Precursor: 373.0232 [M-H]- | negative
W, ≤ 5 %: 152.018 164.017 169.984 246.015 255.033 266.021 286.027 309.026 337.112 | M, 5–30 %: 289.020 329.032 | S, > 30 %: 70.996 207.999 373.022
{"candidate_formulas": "C15H13ClF2N2O3S (+0.3 ppm), C14H15Cl2F3O4 (+1.4 ppm), C20H13Cl2FO2 (+7.5 ppm), C13H21Cl2O4PS (+7.9 ppm); 199 CHNOPSFCl formulas within 10 ppm", "formula": "C15H13ClF2N2O3S", "groups": "carboxylic acid, amide, benzene ring, thiazole, aryl chloride", "name": "2-{[2-(4-chlorophenyl)-4-methyl-1,3-thiazol-5-yl]formamido}-4,4-difluorobutanoic acid", "smiles": "Cc1nc(-c2ccc(Cl)cc2)sc1C(=O)NC(CC(F)F)C(=O)O", "instrument": "Bruker timsTOF Pro 2", "collision_energy": "stepped 20/40/60 eV", "ccs": "187.0"}
